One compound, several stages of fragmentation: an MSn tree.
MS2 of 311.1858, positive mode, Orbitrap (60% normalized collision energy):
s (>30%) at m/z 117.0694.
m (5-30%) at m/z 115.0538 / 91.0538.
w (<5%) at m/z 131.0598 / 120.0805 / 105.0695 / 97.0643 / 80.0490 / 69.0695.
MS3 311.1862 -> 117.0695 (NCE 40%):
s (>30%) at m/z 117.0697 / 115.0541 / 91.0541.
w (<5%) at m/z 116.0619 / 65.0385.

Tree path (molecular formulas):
C18H23N4O+ -(C9H14N4O)-> C9H9+
{"adduct": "[M+H]+", "formula": "C18H22N4O", "smiles": "c1(C2(C(=O)N3CCC(c4n[nH]c(C)n4)CC3)CC2)ccccc1"}
